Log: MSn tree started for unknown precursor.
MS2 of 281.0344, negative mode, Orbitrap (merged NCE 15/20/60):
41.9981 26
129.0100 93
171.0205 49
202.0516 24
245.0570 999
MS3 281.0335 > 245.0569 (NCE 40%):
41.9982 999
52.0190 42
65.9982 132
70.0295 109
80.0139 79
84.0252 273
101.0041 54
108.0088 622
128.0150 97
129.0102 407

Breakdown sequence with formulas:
C9H11ClFN2O5- -(ClH)-> C9H10FN2O5-
{"adduct": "[M+Cl]-", "formula": "C9H11FN2O5", "class": "Nucleosides, nucleotides, and analogues > 5-deoxyribonucleosides", "smiles": "CC1OC(n2cc(F)c(=O)[nH]c2=O)C(O)C1O", "name": "doxifluridine"}
